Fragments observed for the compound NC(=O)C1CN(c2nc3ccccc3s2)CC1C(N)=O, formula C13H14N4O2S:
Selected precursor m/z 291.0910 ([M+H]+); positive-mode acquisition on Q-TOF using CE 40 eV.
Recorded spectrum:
Major [> 30 %] | 151.033 [C7H7N2S+]; 163.033 [C8H7N2S+]
Moderate [5–30 %] | 96.044 [C5H6NO+]; 124.040 [C6H6NO2+]; 136.022 [C7H6NS+]; 201.048 [C11H9N2S+]
Minor [≤ 5 %] | 274.065 [C13H12N3O2S+]
CCS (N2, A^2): 164.9
